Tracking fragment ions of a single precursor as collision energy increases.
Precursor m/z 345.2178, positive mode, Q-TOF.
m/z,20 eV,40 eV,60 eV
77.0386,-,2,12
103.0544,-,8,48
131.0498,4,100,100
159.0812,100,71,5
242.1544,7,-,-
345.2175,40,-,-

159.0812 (C11H11O+) dominates at low energy and 131.0498 (C9H7O+) at high energy.
Q: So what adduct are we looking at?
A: [M+H]+
Q: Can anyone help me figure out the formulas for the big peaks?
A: 159.0812 C11H11O+; 131.0498 C9H7O+; 103.0544 C8H7+; 77.0386 C6H5+
Q: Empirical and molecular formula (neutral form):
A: C20H28N2O3
Q: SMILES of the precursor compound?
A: CCOC(=O)N(C)C1CCN(C(=O)c2ccc(C3CCC3)cc2)CC1
Q: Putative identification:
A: ethyl N-[1-(4-cyclobutylbenzoyl)piperidin-4-yl]-N-methylcarbamate
